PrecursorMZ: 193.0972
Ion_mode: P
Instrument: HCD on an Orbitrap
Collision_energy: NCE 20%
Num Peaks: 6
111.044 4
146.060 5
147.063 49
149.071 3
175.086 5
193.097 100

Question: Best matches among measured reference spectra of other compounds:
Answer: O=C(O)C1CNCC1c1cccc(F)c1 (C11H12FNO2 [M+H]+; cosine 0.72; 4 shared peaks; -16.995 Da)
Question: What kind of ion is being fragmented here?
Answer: [M+H-H2O]+
Question: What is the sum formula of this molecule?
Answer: C10H14N2O3
Question: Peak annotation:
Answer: 175.086 C10H11N2O+, 149.071 C8H9N2O+, 146.060 C9H8NO+, 111.044 C6H7O2+
Question: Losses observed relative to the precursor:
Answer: H2O (water) to 175.086
Question: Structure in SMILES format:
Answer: Cn1ccnc1C1OCCCC1C(=O)O
